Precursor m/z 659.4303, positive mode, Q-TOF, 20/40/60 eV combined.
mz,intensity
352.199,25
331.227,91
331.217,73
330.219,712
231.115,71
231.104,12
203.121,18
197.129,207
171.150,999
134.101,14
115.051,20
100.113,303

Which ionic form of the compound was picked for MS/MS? [2M+H]+
Give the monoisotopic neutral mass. 329.2103
What's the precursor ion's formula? C38H55N6O4+
For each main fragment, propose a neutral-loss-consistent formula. 330.219 C19H28N3O2+; 197.129 C10H17N2O2+; 171.150 C9H19N2O+; 100.113 C6H14N+
How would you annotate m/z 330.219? C19H28N3O2+
Determine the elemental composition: C19H27N3O2
Rings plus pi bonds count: 8
Groups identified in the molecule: amide, urea, benzene ring, piperidine
Inferred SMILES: CC(NC(=O)NC1Cc2ccccc2C1)C(=O)N1CCCCC1C
